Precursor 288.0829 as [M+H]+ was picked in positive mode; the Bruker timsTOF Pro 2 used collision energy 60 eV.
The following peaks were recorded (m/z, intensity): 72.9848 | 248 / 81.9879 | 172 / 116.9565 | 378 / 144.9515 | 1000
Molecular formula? C13H18ClNO2S. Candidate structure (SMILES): s1ccc(C(=O)N2CCC(O)CC(C)(C)C2)c1Cl. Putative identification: 1-(2-chlorothiophene-3-carbonyl)-6,6-dimethylazepan-4-ol.
